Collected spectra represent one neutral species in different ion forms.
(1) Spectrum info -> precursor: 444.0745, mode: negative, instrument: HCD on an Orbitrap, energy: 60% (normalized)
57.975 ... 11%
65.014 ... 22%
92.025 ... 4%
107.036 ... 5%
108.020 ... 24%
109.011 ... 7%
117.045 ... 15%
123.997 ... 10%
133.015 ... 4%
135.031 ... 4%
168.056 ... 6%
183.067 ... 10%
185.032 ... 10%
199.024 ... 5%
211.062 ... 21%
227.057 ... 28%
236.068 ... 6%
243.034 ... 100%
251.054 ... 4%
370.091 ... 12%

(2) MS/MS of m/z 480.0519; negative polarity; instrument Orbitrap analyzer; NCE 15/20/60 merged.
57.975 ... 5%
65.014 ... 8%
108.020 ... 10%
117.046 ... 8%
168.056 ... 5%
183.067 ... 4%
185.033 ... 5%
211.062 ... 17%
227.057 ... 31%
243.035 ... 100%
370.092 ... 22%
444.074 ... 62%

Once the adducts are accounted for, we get 445.0818 from 444.0745 as [M-H]-; 445.0825 from 480.0519 as [M+Cl]-.
Q: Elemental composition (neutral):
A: C20H14F3N5O2S
Q: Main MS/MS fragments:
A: from the [M+Cl]- precursor, 444.074 C20H13F3N5O2S-; 243.035 C11H7N4OS-; 211.062 C11H7N4O-; 183.067 C10H7N4-; 57.975 CNS-
Q: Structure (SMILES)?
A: O=C(CSc1nc2[nH]ncc2c(=O)n1-c1ccccc1)Nc1cccc(C(F)(F)F)c1
